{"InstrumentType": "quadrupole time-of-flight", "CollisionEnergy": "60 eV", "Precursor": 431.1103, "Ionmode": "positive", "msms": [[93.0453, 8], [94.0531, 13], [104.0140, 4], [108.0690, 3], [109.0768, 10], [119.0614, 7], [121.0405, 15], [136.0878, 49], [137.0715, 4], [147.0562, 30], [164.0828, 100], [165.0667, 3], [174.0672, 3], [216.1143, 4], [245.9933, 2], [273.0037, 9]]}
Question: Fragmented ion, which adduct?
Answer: [M+H]+
Question: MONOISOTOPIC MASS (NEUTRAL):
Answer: 430.1020
Question: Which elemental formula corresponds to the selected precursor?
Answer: C18H19ClF3N4O3+
Question: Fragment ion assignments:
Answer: 137.0715 C7H9N2O+, 94.0531 C5H6N2+, 93.0453 C5H5N2+
Question: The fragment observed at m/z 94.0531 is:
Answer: C5H6N2+
Question: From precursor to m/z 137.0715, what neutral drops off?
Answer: C11H10ClF3N2O2
Question: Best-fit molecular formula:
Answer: C18H18ClF3N4O3
Question: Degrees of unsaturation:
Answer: 10
Question: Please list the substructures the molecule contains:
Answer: amide, pyridine, trifluoromethyl, aryl chloride
Question: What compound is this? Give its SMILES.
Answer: CC(C)C(=O)Nc1cc(C(=O)NCCOc2ncc(C(F)(F)F)cc2Cl)ccn1
